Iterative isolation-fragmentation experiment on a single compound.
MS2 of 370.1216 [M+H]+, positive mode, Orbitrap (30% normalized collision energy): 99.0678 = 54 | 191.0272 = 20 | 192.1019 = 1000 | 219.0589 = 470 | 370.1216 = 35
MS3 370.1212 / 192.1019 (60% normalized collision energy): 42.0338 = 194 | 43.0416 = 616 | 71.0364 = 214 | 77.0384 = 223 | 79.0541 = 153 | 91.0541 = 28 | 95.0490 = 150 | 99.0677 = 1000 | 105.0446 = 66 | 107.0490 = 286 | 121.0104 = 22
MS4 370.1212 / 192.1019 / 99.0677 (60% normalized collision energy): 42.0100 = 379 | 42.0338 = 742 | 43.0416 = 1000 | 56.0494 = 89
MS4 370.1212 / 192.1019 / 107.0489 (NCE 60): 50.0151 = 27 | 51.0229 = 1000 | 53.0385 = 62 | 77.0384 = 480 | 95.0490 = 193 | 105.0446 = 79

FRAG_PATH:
C19H20N3O3S+, minus C8H6N2OS gives C11H14NO2+, minus C6H5O gives C5H9NO+
C19H20N3O3S+, minus C8H6N2OS gives C11H14NO2+, minus C4H7NO gives C7H7O+
Formula	C19H19N3O3S
Smiles	O=C(COc1ccccc1)NCCCn1nc(-c2cccs2)ccc1=O
